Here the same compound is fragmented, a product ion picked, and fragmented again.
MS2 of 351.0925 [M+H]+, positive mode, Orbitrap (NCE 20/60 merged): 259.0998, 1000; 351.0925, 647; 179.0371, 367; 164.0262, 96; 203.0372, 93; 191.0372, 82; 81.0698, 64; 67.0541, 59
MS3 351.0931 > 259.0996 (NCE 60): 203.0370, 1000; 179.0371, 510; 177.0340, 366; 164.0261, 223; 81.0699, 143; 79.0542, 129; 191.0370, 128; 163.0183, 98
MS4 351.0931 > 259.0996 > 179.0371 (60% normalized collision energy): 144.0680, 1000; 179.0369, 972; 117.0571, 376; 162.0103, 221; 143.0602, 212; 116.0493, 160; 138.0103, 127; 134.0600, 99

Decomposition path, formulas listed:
C17H20ClN2O2S+ -(C2H4O2S)-> C15H16ClN2+ -(C6H8)-> C9H8ClN2+
Question: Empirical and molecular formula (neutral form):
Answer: C17H19ClN2O2S
Question: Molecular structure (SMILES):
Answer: O=S1(=O)CCC2(CCCN(c3ccnc4cc(Cl)ccc34)C2)C1
